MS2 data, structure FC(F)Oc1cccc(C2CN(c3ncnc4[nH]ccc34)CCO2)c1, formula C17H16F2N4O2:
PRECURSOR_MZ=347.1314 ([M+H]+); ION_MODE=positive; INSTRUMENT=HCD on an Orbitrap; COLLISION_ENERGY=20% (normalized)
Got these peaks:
ms2:
  161.0821: 83
  327.1249: 23
  347.1309: 1000
